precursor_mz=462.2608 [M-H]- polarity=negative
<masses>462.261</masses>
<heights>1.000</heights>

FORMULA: C25H33N7O2
INSTRUMENT: Orbitrap ID-X
COLLISION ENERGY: 20% (normalized)
